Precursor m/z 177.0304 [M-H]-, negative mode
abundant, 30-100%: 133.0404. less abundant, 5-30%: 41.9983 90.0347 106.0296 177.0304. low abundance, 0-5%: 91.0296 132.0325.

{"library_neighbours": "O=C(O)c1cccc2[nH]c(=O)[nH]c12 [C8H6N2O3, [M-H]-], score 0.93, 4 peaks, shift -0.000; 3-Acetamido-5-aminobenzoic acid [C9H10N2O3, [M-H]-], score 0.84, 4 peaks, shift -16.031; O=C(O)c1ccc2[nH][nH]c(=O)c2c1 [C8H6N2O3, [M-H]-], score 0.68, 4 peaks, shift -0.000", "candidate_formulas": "C6H8F2N2S (+0.3 ppm), C8H6N2O3 (-0.9 ppm)", "formula": "C8H6N2O3", "neutral_losses": "CO2 (carbon dioxide) to 133.0404", "smiles": "O=C1Cc2c(C(=O)O)ccnc2N1", "instrument": "Orbitrap ID-X, MSn scans merged into one pseudo-MS2", "collision_energy": "NCE 15/20/40/60 merged"}
